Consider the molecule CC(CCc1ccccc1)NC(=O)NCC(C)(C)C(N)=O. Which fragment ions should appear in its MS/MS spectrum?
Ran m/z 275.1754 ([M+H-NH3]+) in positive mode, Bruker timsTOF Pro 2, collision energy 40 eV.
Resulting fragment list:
<peaks>
'69.034': 6 <C4H5O+>
'72.081': 88 <C4H10N+>
'91.054': 100 <C7H7+>
'98.060': 10 <C5H8NO+>
'100.076': 89 <C5H10NO+>
'143.083': 5 <C6H11N2O2+>
</peaks>
Ion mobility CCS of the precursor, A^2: 161.8
